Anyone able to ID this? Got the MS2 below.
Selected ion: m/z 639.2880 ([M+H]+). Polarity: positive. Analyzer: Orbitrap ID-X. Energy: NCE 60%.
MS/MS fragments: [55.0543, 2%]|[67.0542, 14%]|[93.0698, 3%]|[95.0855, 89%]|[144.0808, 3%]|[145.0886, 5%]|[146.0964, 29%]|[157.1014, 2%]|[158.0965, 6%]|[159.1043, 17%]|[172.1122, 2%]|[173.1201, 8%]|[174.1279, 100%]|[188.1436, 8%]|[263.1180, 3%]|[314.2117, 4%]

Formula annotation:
C31H36F6N6O2
SMILES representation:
Cc1cc(C)c2c(c1)C(N(Cc1cc(C(F)(F)F)cc(C(F)(F)F)c1)c1nnn(C)n1)CCCN2CC1CCC(C(=O)O)CC1
Proposed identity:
Evacetrapib
